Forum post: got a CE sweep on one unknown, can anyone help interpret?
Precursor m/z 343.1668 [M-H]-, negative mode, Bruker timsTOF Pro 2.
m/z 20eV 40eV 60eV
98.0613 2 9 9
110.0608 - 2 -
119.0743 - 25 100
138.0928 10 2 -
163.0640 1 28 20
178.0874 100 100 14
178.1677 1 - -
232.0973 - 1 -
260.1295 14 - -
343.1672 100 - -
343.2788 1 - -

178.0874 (C10H12NO2-) is most intense at low collision energy but is overtaken by 119.0743 (C8H9N-) at high collision energy.
formula: C19H24N2O4
name: methyl 5-[1-(cyclopropylcarbamoyl)cyclobutaneamido]-2,3-dimethylbenzoate
smiles: COC(=O)c1cc(NC(=O)C2(C(=O)NC3CC3)CCC2)cc(C)c1C
